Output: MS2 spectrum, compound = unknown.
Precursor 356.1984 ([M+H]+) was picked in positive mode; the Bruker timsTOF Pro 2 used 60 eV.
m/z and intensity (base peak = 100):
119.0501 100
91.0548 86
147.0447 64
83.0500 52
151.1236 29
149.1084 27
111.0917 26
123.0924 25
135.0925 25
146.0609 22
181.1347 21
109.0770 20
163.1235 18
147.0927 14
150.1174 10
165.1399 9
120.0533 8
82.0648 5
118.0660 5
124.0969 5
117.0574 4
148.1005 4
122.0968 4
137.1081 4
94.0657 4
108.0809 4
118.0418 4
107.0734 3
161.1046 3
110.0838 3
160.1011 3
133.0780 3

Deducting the [M+H]+ adduct from the precursor gives 356.1984 - 1.0073 = 355.1911 Da.
With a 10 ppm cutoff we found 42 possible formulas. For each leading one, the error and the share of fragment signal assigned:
C17H26FN3O4 +1.1 ppm, 99%
C20H25N3O3 +4.3 ppm, 99%
C17H29N3O3S -5.2 ppm, 99%
C14H26N7O2P +7.2 ppm, 99%
C13H22FN9O2 +8.7 ppm, 99%
Tied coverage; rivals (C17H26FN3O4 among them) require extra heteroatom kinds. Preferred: C20H25N3O3, +4.3 ppm, RDBE 10.
Subformula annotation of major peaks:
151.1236 C9H15N2+, loss of C11H11NO3
147.0447 C9H7O2+, loss of C11H19N3O
119.0501 C8H7O+, loss of C12H19N3O2
91.0548 C7H7+, loss of C13H19N3O3; benzyl/tropylium
83.0500 C5H7O+, loss of C15H19N3O2
Compound: N-{[(2S,3R)-2-(1,3,5-trimethyl-1H-pyrazol-4-yl)oxolan-3-yl]methyl}-1,3-dihydro-2-benzofuran-5-carboxamide. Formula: C20H25N3O3. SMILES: c12ccc(C(=O)NCC3CCOC3c3c(C)nn(C)c3C)cc1COC2.
